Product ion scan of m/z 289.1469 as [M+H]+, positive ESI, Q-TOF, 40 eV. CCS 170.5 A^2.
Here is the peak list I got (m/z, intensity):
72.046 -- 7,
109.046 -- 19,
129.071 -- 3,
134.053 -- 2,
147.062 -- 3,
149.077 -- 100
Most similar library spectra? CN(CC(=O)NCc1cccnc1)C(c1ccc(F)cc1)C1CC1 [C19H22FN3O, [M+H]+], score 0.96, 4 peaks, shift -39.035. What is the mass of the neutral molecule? 288.1386. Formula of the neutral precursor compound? C15H17FN4O. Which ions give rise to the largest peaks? 149.077 C10H10F+; 147.062 C10H8F+; 109.046 C7H6F+; 72.046 C3H6NO+. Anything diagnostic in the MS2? 109.046 = fluorobenzyl. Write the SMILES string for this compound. O=C(CCn1cncn1)NC1CCCc2c(F)cccc21. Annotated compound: N-(5-fluoro-1,2,3,4-tetrahydronaphthalen-1-yl)-3-(1H-1,2,4-triazol-1-yl)propanamide.
